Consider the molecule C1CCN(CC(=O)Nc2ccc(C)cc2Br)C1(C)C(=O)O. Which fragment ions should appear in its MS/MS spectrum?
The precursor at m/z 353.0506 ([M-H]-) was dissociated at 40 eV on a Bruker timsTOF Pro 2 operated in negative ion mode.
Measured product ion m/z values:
m/z (Th) & height \\
78.9189 & 1.00 \\
96.0469 & 0.02 \\
122.0618 & 0.03 \\
124.0765 & 0.02 \\
140.0722 & 0.24 \\
183.9766 & 0.42 \\
281.0287 & 0.02 \\
CCS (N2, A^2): 176.7
